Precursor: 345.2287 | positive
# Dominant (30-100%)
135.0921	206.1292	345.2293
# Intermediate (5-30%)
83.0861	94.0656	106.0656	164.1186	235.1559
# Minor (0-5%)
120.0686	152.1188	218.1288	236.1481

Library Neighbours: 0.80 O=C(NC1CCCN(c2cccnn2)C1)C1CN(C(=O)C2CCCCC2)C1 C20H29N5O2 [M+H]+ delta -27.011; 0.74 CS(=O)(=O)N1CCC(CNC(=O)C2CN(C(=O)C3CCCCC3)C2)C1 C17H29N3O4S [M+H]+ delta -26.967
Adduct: [M+H]+
Formula: C19H28N4O2
Smiles: C1CCC(C(=O)N2CC(C(=O)NCc3cccc(N(C)C)n3)C2)CC1
Instrument: Bruker timsTOF Pro 2
Collision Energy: 20/40/60 eV combined
Ccs: 187.5
